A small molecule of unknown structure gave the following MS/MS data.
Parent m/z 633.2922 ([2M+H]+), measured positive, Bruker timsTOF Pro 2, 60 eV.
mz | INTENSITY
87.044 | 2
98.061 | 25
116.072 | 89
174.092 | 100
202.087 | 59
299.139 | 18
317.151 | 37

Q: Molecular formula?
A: C17H20N2O4
Q: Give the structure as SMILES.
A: O=C(O)C1CCN(C(=O)Cc2ccc(N3CCCC3=O)cc2)C1
